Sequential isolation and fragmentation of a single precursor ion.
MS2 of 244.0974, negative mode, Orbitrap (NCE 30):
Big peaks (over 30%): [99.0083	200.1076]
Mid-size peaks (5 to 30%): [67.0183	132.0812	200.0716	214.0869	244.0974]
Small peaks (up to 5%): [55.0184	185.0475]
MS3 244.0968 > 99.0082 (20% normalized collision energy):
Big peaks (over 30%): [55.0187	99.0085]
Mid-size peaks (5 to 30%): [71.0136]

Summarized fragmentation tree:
C14H14NO3- -(C10H11N)-> C4H3O3-
Question: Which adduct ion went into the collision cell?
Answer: [M-H]-
Question: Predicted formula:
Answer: C14H15NO3
Question: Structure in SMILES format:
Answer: O=C(O)C1CC(=O)N(c2ccc3c(c2)CCC3)C1
